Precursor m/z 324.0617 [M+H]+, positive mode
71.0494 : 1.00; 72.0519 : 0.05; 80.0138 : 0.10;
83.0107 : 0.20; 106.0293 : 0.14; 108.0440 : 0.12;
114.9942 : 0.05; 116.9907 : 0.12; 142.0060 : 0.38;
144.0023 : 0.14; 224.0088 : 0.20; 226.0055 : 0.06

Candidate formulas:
C13H13ClF3NO3 (+2.5 ppm), C19H14ClNS (+2.7 ppm), C20H9N3S (+8.4 ppm); 81 CHNOPSFCl formulas within 10 ppm
Predicted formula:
C13H13ClF3NO3
Major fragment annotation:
224.0088 C8H6ClF3NO+; 142.0060 C6H5ClNO+; 108.0440 C6H6NO+; 83.0107 C2H2F3+; 71.0494 C4H7O+
Assigned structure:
O=C(Nc1ccc(OCC(F)(F)F)c(Cl)c1)C1CCCO1
Name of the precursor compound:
N-[3-chloro-4-(2,2,2-trifluoroethoxy)phenyl]oxolane-2-carboxamide
Which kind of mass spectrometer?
Bruker timsTOF Pro 2
Collision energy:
60 eV
CCS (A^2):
171.8
